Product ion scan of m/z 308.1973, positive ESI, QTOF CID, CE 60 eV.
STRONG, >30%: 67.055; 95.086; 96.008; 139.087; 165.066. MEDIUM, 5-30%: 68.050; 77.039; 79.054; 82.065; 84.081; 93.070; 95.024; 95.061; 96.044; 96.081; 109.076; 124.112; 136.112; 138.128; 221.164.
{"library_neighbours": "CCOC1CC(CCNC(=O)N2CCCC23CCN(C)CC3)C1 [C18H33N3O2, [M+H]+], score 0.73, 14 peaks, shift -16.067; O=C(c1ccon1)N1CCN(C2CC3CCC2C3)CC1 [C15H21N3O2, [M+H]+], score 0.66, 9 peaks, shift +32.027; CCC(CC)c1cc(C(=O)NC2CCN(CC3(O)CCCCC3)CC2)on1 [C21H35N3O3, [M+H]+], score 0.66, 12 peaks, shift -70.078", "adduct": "[M+H]+", "neutral_mass": "307.1896", "candidate_formulas": "C16H25N3O3 (+1.4 ppm), C13H26FN3O4 (-2.3 ppm), C11H26ClN7O (+4.2 ppm), C14H24F3N3O (+9.4 ppm); 14 CHNOPSFCl formulas within 10 ppm", "formula": "C16H25N3O3", "precursor_ion": "C16H26N3O3+", "fragments": "165.066 C8H9N2O2+, 139.087 C7H11N2O+, 96.008 C4H2NO2+, 95.086 C7H11+, 67.055 C5H7+", "groups": "amide; alcohol; tertiary amine; piperidine", "smiles": "O=C(NC1CCN(CC2(O)CCCCC2)CC1)c1ccon1"}
